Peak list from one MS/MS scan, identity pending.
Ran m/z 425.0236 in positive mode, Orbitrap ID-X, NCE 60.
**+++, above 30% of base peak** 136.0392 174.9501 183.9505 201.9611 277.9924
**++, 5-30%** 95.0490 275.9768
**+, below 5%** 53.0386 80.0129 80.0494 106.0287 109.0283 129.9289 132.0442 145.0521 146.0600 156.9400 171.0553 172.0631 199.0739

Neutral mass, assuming [M+H]+: 425.0236 - 1.0073 = 424.0163 Da.
Allowing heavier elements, C19H13BrN4O3 fits at -1.8 ppm (RDBE 15).
My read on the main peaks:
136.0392 C7H6NO2+, loss of C12H8BrN3O
109.0283 C6H5O2+, loss of C13H9BrN4O
106.0287 C6H4NO+, loss of C13H10BrN3O2
95.0490 C6H7O+, loss of C13H7BrN4O2
Identification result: 3-{3-[(2H-1,3-BENZODIOXOL-5-YL)AMINO]-6-BROMOIMIDAZO[1,2-A]PYRAZIN-2-YL}PHENOL (C19H13BrN4O3) with SMILES Oc1cccc(-c2nc3cnc(Br)cn3c2Nc2ccc3c(c2)OCO3)c1.
